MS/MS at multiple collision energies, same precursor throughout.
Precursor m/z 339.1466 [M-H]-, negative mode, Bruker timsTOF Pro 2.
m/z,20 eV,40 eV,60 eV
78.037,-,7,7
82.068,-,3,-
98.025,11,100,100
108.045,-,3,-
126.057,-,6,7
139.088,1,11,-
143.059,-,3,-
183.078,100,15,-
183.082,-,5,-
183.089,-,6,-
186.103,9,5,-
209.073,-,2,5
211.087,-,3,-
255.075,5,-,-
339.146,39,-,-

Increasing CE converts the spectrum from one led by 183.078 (C8H11N2O3-) to one led by 98.025 (C4H4NO2-).
- Anyone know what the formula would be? C18H20N4O3
- Putative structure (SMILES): CC(C(=O)N(C)Cc1cc(-c2ccccc2)[nH]n1)N1C(=O)CCC1=O
